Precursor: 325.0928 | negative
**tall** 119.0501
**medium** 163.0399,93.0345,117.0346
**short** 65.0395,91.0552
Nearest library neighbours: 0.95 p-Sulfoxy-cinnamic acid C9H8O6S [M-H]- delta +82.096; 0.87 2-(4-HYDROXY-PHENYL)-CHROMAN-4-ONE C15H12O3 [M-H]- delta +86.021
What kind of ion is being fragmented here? [M-H]-
Empirical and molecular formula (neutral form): C15H18O8
Name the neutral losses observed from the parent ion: C6H10O5 (an anhydrohexose) to 163.0399
Sum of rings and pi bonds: 7
Is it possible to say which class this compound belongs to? Cinnamic acids and derivatives / Hydroxycinnamic acids and derivatives
Moieties: ester; phenol; alcohol; glycoside; benzene ring
Translate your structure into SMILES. O=C(C=Cc1ccccc1O)OC1OC(CO)C(O)C(O)C1O
MS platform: Orbitrap ID-X, MSn scans merged into one pseudo-MS2
Collision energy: NCE 15/20/40/60 merged
